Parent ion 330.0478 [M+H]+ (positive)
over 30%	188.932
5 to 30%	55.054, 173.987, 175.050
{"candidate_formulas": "C15H17Cl2NOS (-0.8 ppm), C16H6F3N3O2 (-2.1 ppm), C9H3F4N9O (+2.6 ppm), C8H8ClF4N7O (-3.0 ppm), C11H18ClFNO3PS (-3.7 ppm); 46 CHNOPSFCl formulas within 5 ppm", "formula": "C15H17Cl2NOS", "precursor_ion": "C15H18Cl2NOS+", "fragments": "188.932 C7H3Cl2S+; 173.987 C7H6Cl2N+; 55.054 C4H7+", "rdbe": "7", "groups": "lactam, thioether, benzene ring, aryl chloride", "smiles": "O=C1CSC(c2cccc(Cl)c2Cl)N1C1CCCCC1", "instrument": "Orbitrap ID-X", "collision_energy": "NCE 60"}
